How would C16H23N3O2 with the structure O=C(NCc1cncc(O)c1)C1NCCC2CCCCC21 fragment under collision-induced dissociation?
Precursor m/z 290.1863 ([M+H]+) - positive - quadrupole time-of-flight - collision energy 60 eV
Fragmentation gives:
67.056;9 | 77.040;4 | 79.056;13 | 81.071;23 | 91.055;4
95.087;4 | 107.086;4 | 108.046;3 | 109.102;100 | 138.129;92
CCS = 175.6
